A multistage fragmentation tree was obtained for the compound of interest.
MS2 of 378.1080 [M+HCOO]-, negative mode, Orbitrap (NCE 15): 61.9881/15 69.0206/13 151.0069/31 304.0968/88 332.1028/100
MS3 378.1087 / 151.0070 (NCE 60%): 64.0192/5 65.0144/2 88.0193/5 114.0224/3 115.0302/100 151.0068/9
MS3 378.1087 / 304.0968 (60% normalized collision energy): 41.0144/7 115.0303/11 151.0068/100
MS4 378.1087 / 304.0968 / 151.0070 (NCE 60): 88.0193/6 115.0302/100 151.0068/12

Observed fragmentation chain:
C15H17ClN7O3-, minus C8H13N5O3 gives C7H4ClN2-
FORMULA	C14H16ClN7O
SMILES	O=C(CCCn1cnnn1)NCCn1cnc2cc(Cl)ccc21
